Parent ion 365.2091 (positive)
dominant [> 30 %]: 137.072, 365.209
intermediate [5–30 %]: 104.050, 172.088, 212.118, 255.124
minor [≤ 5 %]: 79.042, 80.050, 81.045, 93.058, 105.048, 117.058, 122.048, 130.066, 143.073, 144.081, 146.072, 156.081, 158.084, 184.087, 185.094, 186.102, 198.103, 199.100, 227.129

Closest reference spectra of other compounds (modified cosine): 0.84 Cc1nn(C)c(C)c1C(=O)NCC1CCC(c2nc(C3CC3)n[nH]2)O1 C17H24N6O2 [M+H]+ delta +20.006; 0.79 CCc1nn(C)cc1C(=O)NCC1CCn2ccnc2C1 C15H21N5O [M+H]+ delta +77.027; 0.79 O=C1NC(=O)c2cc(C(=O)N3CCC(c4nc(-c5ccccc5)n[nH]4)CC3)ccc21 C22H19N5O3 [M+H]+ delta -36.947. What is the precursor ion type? [M+H]+. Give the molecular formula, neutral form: C20H24N6O. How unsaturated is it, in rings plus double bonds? 12. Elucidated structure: CCc1cc(C(=O)N2CCC(c3cc(-c4ccncc4)[nH]n3)CC2)n(C)n1. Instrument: Bruker timsTOF Pro 2. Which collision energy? 20/40/60 eV combined. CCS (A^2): 201.9.
